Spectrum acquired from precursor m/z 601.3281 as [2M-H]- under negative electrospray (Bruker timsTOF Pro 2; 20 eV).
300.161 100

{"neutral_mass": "301.1678", "formula": "C18H23NO3"}
